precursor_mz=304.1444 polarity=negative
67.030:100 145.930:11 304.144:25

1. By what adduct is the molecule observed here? [M-H]-
2. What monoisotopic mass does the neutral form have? 305.1528
3. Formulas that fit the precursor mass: C12H16FN9 (+1.3 ppm), C11H23N5O3S (-1.6 ppm), C19H19N3O (-3.7 ppm), C12H24N3O4P (+4.0 ppm); 10 CHNOPSFCl formulas within 5 ppm
4. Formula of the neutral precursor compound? C19H19N3O
5. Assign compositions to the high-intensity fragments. 67.030 C3H3N2-
6. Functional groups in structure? amide, benzene ring, imidazole
7. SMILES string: O=C(NCCCn1ccnc1)c1ccc(-c2ccccc2)cc1
8. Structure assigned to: N-[3-(1H-imidazol-1-yl)propyl][1,1'-biphenyl]-4-carboxamide
9. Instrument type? Orbitrap ID-X
10. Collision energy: NCE 30%
